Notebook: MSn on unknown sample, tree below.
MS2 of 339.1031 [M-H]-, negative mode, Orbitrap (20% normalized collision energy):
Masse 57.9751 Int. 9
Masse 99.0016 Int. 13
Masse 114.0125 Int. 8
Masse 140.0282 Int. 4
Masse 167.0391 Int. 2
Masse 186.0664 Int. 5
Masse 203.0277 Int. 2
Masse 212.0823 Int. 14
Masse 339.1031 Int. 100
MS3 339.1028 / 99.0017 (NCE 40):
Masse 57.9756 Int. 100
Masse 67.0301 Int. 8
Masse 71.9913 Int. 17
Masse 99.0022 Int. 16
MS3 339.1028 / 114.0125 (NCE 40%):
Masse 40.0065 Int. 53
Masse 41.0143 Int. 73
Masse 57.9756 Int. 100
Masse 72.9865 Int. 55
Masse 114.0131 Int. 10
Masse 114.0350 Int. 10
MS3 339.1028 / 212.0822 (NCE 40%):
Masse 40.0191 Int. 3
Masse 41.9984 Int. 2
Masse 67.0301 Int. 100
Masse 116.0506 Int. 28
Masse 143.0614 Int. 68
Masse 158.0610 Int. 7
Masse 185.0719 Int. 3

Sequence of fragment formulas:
C16H15N6OS-, minus C13H12N4O gives C3H3N2S-
C16H15N6OS-, minus C13H11N3O gives C3H4N3S-
C16H15N6OS-, minus C4H5N3S gives C12H10N3O-
formula: C16H16N6OS
smiles: Cc1nnc(N2CC(NC(=O)c3cccc(-n4cccn4)c3)C2)s1
